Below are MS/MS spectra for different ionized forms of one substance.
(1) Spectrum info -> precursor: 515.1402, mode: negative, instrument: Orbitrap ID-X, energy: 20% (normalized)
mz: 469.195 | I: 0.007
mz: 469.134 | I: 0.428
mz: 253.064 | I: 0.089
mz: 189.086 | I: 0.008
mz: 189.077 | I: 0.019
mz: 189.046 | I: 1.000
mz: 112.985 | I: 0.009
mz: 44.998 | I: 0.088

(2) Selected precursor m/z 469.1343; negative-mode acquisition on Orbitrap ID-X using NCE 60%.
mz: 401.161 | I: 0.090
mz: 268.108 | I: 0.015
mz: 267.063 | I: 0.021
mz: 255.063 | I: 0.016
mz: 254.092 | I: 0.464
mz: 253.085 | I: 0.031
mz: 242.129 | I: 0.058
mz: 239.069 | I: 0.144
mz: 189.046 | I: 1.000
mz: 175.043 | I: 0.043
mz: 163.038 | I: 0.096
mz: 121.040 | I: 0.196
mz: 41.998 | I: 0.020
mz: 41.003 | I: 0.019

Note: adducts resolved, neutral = 470.1420 from 515.1402 as [M+HCOO]-; 470.1416 from 469.1343 as [M-H]-.
FORMULA	C23H23FN4O4S
FRAGMENTS	from the [M+HCOO]- precursor, 469.134 C23H22FN4O4S-, 253.064 C11H13N2O3S-
SMILES	O=C(NCCn1nc(-c2ccc(F)cc2)ccc1=O)c1ccc(S(=O)(=O)N2CCCC2)cc1
